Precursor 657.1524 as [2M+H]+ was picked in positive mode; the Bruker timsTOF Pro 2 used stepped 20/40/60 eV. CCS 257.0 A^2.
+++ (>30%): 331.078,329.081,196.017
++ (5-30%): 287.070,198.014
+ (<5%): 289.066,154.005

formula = C16H13ClN4O2
smiles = CC(=O)Nc1ccc(Cl)c(C(=O)Nc2ccc3c[nH]nc3c2)c1
